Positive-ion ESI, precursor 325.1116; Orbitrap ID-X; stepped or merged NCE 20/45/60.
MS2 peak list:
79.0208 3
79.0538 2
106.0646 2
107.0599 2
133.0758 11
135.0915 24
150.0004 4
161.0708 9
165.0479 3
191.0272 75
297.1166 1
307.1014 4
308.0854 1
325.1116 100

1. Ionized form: [M+H]+
2. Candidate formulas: C7H20ClF2N6O2P (+0.4 ppm), C17H16N4OS (-0.5 ppm), C16H18ClFN2O2 (+0.7 ppm); 32 CHNOPSFCl formulas within 5 ppm
3. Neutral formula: C17H16N4OS
4. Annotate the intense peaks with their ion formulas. 307.1014 C17H15N4S+, 191.0272 C9H7N2OS+, 161.0708 C9H9N2O+, 135.0915 C8H11N2+, 133.0758 C8H9N2+
5. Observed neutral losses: H2O (water) to 307.1014
6. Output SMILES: Cc1nc2cc(NC(=O)c3ncnc4c3CCCC4)ccc2s1
7. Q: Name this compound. N-(2-Methyl-1,3-benzothiazol-5-yl)-5,6,7,8-tetrahydroquinazoline-4-carboxamide
